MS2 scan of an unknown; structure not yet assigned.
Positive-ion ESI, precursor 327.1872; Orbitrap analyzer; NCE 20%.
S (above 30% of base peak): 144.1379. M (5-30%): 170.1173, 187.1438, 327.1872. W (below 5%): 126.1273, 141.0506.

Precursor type [M+H]+; M(neutral) = 327.1872 - 1.0073 = 326.1799 Da.
The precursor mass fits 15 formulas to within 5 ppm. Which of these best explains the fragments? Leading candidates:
C11H26N4O7 -0.7 ppm, 92%
C13H31N2O3PS +1.9 ppm, 97%
C17H24F2N2O2 -2.0 ppm, 100%
C12H27FN4O3S +3.5 ppm, 97%
C12H22N8O3 -4.8 ppm, 97%
m/z 141.0506 fits C8H7F2+ from C17H24F2N2O2 but has no sub-formula in C12H22N8O3.
Best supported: C17H24F2N2O2, mass error -2.0 ppm, RDBE 6.
Peak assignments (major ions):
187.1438 C9H19N2O2+, loss of C8H6F2
170.1173 C9H16NO2+, loss of C8H9F2N
144.1379 C8H18NO+, loss of C9H7F2NO
141.0506 C8H7F2+, loss of C9H18N2O2
126.1273 C8H16N+, loss of C9H9F2NO2
The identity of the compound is CCC1(CO)CCN(C(=O)NC(C)c2ccc(F)cc2F)CC1, formula C17H24F2N2O2.
